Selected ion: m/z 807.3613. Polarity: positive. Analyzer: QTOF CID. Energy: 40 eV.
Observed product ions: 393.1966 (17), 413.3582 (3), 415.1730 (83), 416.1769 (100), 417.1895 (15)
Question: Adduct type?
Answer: [2M+Na]+
Question: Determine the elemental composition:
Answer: C22H24N4O3
